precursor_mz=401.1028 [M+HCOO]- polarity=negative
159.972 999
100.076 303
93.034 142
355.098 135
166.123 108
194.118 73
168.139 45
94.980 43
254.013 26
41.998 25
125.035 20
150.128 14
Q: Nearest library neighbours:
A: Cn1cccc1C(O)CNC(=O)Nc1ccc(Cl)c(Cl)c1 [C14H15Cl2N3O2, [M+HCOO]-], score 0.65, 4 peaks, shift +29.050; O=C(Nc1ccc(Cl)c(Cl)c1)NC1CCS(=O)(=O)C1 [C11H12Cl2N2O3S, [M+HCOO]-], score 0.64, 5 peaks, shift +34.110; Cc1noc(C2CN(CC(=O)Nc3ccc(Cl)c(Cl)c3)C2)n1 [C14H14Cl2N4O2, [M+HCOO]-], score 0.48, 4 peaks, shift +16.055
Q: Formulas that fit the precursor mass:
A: C18H17ClN4O2 (+1.7 ppm), C17H22Cl2N2O2 (-3.5 ppm), C14H15F3N6S (+4.2 ppm), C12H19ClF2N4O4 (-4.8 ppm); 56 CHNOPSFCl formulas within 5 ppm
Q: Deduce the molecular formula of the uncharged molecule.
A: C17H22Cl2N2O2
Q: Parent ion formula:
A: C18H23Cl2N2O4-
Q: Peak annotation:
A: 159.972 C6H4Cl2N-, 100.076 C5H10NO-, 93.034 C6H5O-
Q: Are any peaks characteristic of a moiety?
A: 41.998 = cyanate
Q: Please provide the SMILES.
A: CC(C)(C)C(=O)N1CCC(C(=O)Nc2ccc(Cl)c(Cl)c2)CC1
Q: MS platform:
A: Orbitrap ID-X
Q: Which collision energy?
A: NCE 60%
